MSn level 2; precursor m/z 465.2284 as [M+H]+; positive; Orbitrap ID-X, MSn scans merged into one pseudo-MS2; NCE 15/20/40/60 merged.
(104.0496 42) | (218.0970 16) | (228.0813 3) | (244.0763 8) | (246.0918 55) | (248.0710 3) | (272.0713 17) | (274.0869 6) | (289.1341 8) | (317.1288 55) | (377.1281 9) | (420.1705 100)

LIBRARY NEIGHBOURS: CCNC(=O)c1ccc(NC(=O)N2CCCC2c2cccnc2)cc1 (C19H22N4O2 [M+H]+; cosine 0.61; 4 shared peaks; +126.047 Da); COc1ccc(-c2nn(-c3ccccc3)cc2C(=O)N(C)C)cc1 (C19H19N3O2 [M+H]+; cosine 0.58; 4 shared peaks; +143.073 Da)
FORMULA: C29H28N4O2
FRAGMENTS: 420.1705 C27H22N3O2+, 377.1281 C25H17N2O2+, 272.0713 C18H10NO2+, 218.0970 C16H12N+, 104.0496 C7H6N+
NEUTRAL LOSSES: C2H7N (dimethylamine or ethylamine) to 420.1705
SMILES: CCNC(=O)C#Cc1ccc2c(C(=Nc3ccc(CN(C)C)cc3)c3ccccc3)c(O)[nH]c2c1
